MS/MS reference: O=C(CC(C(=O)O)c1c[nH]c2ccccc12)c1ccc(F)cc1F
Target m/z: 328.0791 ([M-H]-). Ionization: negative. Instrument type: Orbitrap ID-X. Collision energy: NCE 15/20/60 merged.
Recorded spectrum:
big peaks (above 30% of base peak): 116.0501 [C8H6N-]
mid-size peaks (5-30%): 93.0141 [C6H2F-], 113.0204 [C6H3F2-], 264.0820 [C17H11FNO-], 284.0882 [C17H12F2NO-]
small peaks (below 5%): 142.0658 [C10H8N-], 163.0197 [C9H4FO2-], 191.0144, 211.0206, 234.0716 [C16H9FN-], 308.0720 [C18H11FNO3-]
